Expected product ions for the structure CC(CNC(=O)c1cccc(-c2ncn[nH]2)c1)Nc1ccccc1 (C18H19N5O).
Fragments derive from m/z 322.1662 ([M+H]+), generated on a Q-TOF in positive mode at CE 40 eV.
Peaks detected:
117.046  28
144.056  389
172.051  999
229.109  71
